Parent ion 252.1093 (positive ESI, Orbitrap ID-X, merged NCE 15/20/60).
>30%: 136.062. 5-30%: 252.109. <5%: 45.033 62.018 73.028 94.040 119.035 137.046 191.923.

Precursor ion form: [M+H]+. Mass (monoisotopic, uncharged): 251.1018. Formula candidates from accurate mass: C10H13N5O3 (+0.7 ppm), C8H15F2N5S (+1.6 ppm), C10H21NO2S2 (+2.6 ppm), C7H14FN5O4 (-3.8 ppm). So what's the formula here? C10H13N5O3. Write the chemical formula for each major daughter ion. 136.062 C5H6N5+, 119.035 C5H3N4+. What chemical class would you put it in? Nucleosides, nucleotides, and analogues > 5-deoxyribonucleosides. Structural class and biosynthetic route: Carbohydrates; Nucleosides. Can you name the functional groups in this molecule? alcohol; imidazole; pyrimidine. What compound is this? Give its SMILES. CC1OC(n2cnc3c(N)ncnc32)C(O)C1O. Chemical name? 5'-deoxyadenosine. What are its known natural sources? Escherichia coli.
